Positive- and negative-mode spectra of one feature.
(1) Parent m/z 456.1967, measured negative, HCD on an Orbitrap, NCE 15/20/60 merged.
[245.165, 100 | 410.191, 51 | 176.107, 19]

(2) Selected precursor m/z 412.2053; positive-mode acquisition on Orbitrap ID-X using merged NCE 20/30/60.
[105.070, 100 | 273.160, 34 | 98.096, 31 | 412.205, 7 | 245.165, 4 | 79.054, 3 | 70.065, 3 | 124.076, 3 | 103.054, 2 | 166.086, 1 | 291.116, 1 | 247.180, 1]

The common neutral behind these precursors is 411.1985 from 456.1967 as [M+HCOO]-; 411.1980 from 412.2053 as [M+H]+.
1. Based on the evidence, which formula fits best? C23H29N3O2S
2. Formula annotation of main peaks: from the [M+H]+ precursor, 273.160 C16H21N2O2+, 245.165 C15H21N2O+, 105.070 C8H9+, 98.096 C6H12N+
3. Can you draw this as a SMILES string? CSc1cccc(NC(=O)N2CCCC(C)(C(=O)NCc3ccc(C)cc3)C2)c1
4. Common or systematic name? 3-METHYL-N3-[(4-METHYLPHENYL)METHYL]-N1-[3-(METHYLSULFANYL)PHENYL]PIPERIDINE-1,3-DICARBOXAMIDE
